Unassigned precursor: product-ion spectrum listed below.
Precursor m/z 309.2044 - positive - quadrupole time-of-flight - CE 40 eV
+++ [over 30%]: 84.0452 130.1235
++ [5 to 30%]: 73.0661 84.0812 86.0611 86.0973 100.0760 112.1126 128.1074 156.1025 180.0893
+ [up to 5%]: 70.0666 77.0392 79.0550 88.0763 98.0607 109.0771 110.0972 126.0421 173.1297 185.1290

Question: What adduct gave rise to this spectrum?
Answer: [M+H]+
Question: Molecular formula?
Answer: C14H24N6O2
Question: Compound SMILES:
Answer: C1CCOC(CC)CN1C(=O)NCc1nnnn1CC1CC1
Question: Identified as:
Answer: N-{[1-(cyclopropylmethyl)-1H-1,2,3,4-tetrazol-5-yl]methyl}-2-ethyl-1,4-oxazepane-4-carboxamide
